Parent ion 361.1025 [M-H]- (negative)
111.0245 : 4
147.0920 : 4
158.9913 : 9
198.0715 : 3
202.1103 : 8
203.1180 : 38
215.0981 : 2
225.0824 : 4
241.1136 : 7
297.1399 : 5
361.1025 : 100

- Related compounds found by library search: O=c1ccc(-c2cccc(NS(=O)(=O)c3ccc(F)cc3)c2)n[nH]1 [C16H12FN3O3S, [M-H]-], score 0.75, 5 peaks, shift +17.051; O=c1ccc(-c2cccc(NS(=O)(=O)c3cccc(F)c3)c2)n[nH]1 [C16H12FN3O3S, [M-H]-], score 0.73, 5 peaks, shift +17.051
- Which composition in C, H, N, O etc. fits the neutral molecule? C18H19FN2O3S
- Inferred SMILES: Cc1ccc(NS(=O)(=O)c2ccc(F)cc2)cc1N1CCCCC1=O
- Instrument: Orbitrap ID-X
- Which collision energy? NCE 20/60 merged
